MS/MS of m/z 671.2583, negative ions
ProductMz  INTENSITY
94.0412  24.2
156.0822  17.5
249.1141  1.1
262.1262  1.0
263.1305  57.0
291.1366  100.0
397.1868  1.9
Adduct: [2M-H]-
Formula: C17H16N6O2
Fragments: 291.1366 C16H15N6-; 94.0412 C4H4N3-
Smiles: Cc1c(C(=O)O)nnn1-c1cccc2c1CCN(c1cnccn1)C2
Instrument: Bruker timsTOF Pro 2
Collision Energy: 20/40/60 eV combined
Ccs: 255.3
